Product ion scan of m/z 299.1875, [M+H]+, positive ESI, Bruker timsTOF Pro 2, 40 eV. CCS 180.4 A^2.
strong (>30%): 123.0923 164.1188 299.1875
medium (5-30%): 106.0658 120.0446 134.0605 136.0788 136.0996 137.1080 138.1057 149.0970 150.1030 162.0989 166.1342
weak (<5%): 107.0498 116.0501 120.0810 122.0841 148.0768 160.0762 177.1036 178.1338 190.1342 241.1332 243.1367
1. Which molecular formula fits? C17H22N4O
2. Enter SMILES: CCc1cc(N2CCN(c3ccc(O)cc3)CC2)nc(C)n1
3. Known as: 4-[4-(6-ethyl-2-methylpyrimidin-4-yl)piperazin-1-yl]phenol
